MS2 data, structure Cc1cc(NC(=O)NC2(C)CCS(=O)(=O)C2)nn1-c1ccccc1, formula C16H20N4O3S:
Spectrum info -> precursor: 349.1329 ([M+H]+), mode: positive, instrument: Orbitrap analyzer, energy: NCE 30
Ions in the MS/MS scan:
mass/charge | relative abundance | Annotation
----- | ----- | -----
70.0650 | 0.039 | C4H8N+
150.0583 | 0.044 | C5H12NO2S+
174.1027 | 0.672 | C10H12N3+
188.0022 | 0.039 | 
200.0820 | 1.000 | C11H10N3O+
217.1085 | 0.050 | C11H13N4O+
